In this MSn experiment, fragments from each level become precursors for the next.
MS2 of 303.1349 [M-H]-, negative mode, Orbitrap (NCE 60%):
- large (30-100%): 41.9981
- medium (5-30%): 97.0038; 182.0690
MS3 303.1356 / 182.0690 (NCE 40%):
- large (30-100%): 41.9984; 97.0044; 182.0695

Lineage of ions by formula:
C16H19N2O4-, minus C8H9O gives C8H10N2O3-
- Candidate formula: C16H20N2O4
- Which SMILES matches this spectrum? COc1cccc(CC2NC(=O)N(C3CCOC3C)C2=O)c1
